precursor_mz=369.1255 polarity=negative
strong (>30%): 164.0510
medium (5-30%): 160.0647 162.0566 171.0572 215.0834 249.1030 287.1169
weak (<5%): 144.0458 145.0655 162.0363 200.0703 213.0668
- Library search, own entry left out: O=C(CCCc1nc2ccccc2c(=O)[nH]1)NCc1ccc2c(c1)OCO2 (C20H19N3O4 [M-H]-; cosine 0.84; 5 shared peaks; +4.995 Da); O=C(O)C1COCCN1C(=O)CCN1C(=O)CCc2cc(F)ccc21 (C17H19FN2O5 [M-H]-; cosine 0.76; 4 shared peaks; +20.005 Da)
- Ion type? [M-H]-
- What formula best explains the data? C20H19FN2O4
- Fragment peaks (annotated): 249.1030 C16H13N2O-; 162.0566 C9H8NO2-; 160.0647 C9H8N2O-
- What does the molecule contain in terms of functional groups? carboxylic acid, amide, lactam, benzene ring, aryl fluoride
- Structural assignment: O=C(CCN1C(=O)CCc2cc(F)ccc21)NCc1ccc(C(=O)O)cc1
- Which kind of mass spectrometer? Bruker timsTOF Pro 2
- Collision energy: 40 eV
- Collision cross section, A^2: 193.3
